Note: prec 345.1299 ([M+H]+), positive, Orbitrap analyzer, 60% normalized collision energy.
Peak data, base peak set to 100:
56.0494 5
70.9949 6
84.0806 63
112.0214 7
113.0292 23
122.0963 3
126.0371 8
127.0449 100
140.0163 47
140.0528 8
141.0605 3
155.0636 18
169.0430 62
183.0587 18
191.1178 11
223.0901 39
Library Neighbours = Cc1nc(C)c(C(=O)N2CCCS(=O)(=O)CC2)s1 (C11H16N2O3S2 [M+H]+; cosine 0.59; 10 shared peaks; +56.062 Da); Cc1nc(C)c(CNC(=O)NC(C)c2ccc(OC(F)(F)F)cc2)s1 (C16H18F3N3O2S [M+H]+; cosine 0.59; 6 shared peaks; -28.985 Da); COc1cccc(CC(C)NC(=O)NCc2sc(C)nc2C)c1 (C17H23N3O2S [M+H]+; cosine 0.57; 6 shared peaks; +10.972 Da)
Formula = C15H24N2O3S2
Rdbe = 5
Groups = amide; sulfone; piperidine; thiazole
Smiles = O=S(=O)(CC(C)C)C1CCN(C(=O)c2sc(C)nc2C)CC1
